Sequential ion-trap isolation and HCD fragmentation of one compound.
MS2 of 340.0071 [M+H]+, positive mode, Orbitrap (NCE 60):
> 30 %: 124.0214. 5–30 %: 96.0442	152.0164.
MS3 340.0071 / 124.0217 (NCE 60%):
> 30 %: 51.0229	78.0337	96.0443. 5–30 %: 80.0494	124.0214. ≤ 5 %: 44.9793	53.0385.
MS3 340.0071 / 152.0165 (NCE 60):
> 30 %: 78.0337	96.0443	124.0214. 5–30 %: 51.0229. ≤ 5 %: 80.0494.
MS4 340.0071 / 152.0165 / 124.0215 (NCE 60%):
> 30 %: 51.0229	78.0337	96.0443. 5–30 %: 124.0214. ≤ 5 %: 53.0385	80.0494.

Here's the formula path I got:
C14H12Cl2N3OS+, minus C8H6Cl2N2O gives C6H6NS+
C14H12Cl2N3OS+, minus C7H6Cl2N2 gives C7H6NOS+, minus CO gives C6H6NS+
formula	C14H11Cl2N3OS
smiles	O=C(CSc1ccccn1)NN=Cc1ccc(Cl)c(Cl)c1
